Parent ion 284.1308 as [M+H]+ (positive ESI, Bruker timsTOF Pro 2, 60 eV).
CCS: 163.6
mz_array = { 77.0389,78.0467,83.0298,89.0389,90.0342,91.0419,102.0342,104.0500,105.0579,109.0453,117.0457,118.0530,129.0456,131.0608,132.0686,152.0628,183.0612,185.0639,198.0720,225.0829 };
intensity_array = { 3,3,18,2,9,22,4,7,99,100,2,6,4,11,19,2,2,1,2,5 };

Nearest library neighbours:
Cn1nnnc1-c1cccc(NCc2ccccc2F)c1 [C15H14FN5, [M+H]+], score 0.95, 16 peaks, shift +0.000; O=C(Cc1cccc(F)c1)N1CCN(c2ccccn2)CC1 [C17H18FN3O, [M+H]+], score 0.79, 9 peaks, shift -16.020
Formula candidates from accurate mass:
C15H14FN5 (+0.7 ppm), C7H18FN7O2S (+3.0 ppm), C14H18FNO4 (+5.4 ppm), C8H19FN5O3P (+9.1 ppm); 22 CHNOPSFCl formulas within 10 ppm
From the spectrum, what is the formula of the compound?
C15H14FN5
Note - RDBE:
11
Assigned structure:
n1nnc(-c2cccc(NCc3cccc(F)c3)c2)n1C
